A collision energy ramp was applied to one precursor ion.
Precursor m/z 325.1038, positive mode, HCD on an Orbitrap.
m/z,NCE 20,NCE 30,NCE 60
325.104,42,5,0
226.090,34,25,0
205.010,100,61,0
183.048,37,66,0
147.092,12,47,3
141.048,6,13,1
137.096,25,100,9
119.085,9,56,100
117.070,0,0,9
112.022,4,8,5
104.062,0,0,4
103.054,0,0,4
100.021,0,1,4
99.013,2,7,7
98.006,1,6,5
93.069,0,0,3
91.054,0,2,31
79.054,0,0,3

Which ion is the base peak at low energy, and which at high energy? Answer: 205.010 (C6H9N2O2S2+) and 119.085 (C9H11+), respectively.
Adduct	[M+H]+
Fragments	226.090 C11H16NO2S+; 205.010 C6H9N2O2S2+; 183.048 C9H11O2S+; 141.048 C6H9N2S+; 119.085 C9H11+
Formula	C15H20N2O2S2
Smiles	Cc1cc(C)c(S(=O)(=O)N(C)CCc2nccs2)c(C)c1
